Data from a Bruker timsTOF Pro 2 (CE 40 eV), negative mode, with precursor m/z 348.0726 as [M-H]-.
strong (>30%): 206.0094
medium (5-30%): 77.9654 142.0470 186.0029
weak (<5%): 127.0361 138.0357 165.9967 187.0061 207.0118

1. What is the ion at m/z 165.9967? C7H4NO2S-
2. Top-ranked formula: C14H17F2NO5S
3. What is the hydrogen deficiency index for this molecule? 6
4. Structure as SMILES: Cc1ccc(S(=O)(=O)NCC2(C(=O)O)CCOCC2)c(F)c1F
